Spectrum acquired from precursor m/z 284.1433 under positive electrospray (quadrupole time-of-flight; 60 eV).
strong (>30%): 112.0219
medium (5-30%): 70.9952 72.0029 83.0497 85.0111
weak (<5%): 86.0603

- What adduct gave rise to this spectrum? [M+H]+
- What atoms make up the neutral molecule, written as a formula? C13H21N3O2S
- Output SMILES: CCN(CC1CCOC1)C(=O)NCc1nc(C)cs1
